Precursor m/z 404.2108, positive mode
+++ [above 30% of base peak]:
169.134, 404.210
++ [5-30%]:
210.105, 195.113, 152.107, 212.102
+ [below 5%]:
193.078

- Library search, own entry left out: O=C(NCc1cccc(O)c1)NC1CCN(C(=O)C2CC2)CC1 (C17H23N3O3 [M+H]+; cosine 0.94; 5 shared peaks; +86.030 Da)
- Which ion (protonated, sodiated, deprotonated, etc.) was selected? [M+H]+
- Possible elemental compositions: C15H29F4N5OS (+1.6 ppm), C22H30ClN3O2 (+2.2 ppm), C16H32ClF2N3O4 (-3.5 ppm), C11H28F2N9O3P (+3.6 ppm), C13H31F2N7OS2 (+8.8 ppm); 79 CHNOPSFCl formulas within 10 ppm
- Formula: C22H30ClN3O2
- Deduced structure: O=C(NCC1(c2cccc(Cl)c2)CCCC1)NC1CCN(C(=O)C2CC2)CC1
- Which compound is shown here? 3-{[1-(3-chlorophenyl)cyclopentyl]methyl}-1-(1-cyclopropanecarbonylpiperidin-4-yl)urea
- Instrument: Bruker timsTOF Pro 2
- Collision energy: 20 eV
- CCS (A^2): 192.2
